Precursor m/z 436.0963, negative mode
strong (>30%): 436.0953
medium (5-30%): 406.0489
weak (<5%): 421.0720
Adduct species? [M-H]-. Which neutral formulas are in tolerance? C25H24ClNS2 (-0.7 ppm), C22H19N3O5S (-2.2 ppm), C17H18Cl2FN9 (-2.4 ppm), C19H21Cl2N5O3 (+3.3 ppm), C11H21F6N3O6S (-4.5 ppm); 134 CHNOPSFCl formulas within 5 ppm. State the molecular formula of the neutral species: C22H19N3O5S. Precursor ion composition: C22H18N3O5S-. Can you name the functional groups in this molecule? amide, methoxy, aniline nitrogen, sulfonamide, benzene ring. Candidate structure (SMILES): COc1cc(NC2=NS(=O)(=O)c3ccccc32)c(OC)cc1NC(=O)c1ccccc1. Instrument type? Orbitrap ID-X. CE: 20% (normalized).
